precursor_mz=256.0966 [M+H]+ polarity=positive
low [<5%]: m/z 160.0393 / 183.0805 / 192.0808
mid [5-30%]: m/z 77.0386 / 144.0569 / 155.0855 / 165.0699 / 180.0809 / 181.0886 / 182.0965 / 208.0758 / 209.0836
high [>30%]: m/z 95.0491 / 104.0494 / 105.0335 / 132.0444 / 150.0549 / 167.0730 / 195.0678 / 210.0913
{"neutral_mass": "255.0895", "candidate_formulas": "C13H15F2NS (0.0 ppm), C15H13NO3 (-0.9 ppm), C7H15ClFN5O2 (-2.0 ppm), C8H19ClN3O2P (-4.0 ppm), C9H19Cl2N3O (-4.7 ppm); 13 CHNOPSFCl formulas within 5 ppm", "formula": "C15H13NO3", "rdbe": "10", "class": "Benzenoids > Benzene and substituted derivatives > Benzophenones", "smiles": "Nc1c(CC(=O)O)cccc1C(=O)c1ccccc1", "name": "Amfenac", "instrument": "Orbitrap ID-X", "collision_energy": "NCE 60%"}
